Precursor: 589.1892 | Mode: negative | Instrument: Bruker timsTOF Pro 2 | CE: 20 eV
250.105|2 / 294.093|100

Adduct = [2M-H]-
Formula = C13H17N3O3S
Precursor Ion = C26H33N6O6S2-
